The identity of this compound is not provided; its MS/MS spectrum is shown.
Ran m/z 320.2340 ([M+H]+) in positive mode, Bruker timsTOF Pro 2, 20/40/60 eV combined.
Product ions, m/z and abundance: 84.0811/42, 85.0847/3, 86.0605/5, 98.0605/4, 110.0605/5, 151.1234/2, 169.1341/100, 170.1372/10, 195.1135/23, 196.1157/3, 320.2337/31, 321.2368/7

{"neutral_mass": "319.2260", "precursor_ion": "C18H30N3O2+", "fragments": "195.1135 C10H15N2O2+, 169.1341 C9H17N2O+, 110.0605 C6H8NO+, 98.0605 C5H8NO+, 86.0605 C4H8NO+, 84.0811 C5H10N+", "formula": "C18H29N3O2", "groups": "lactam, urea, piperidine", "smiles": "C1CCN(C(=O)NCC2CC3CCC2C3)CC1N1CCCC1=O"}
